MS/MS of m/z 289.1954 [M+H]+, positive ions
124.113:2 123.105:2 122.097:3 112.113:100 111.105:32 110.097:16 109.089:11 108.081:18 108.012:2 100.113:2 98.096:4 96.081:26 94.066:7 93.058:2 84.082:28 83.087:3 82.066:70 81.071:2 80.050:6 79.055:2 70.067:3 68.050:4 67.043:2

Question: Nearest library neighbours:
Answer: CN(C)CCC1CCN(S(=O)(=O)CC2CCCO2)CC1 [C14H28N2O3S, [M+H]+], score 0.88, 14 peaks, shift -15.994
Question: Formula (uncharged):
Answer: C14H28N2O2S
Question: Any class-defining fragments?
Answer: 84.082 = tetrahydropyridinium (piperidine type)
Question: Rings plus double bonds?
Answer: 2
Question: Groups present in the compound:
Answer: tertiary amine, sulfonamide, piperidine
Question: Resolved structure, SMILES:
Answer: CC1CCCCN1CCC1CCN(S(C)(=O)=O)CC1
Question: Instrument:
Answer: Bruker timsTOF Pro 2
Question: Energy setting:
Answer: 60 eV
